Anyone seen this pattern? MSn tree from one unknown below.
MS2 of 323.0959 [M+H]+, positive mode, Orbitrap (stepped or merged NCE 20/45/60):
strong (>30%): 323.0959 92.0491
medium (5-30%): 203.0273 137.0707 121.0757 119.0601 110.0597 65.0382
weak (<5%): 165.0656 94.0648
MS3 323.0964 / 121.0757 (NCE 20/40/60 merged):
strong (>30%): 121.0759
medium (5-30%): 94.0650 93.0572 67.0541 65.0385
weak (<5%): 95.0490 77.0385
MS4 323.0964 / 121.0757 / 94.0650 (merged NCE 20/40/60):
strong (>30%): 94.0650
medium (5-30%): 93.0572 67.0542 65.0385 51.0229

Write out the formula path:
C17H15N4OS+, minus C10H6N2OS gives C7H9N2+, minus CHN gives C6H8N+
{"formula": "C17H14N4OS", "smiles": "O=C(Nc1nc(-c2ccccc2)cs1)c1cc(C2CC2)ncn1"}
